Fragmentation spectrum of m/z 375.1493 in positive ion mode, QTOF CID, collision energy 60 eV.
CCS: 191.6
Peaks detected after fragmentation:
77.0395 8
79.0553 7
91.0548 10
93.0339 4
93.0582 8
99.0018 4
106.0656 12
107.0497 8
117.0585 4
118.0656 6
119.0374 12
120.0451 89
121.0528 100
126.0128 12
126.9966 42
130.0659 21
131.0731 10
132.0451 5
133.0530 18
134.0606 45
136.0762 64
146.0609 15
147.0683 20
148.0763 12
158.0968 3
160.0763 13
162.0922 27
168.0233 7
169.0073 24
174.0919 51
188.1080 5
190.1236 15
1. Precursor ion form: [M+H]+
2. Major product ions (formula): 174.0919 C11H12NO+; 136.0762 C8H10NO+; 134.0606 C8H8NO+; 126.9966 C4H3N2OS+; 120.0451 C7H6NO+
3. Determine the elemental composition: C18H22N4O3S
4. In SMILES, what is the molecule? COc1ccccc1N1CCC(NC(=O)c2csc(NC(C)=O)n2)CC1
